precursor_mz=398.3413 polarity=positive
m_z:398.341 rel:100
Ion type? [M+H]+. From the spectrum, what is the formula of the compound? C27H43NO. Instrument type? Orbitrap ID-X. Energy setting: NCE 20%.
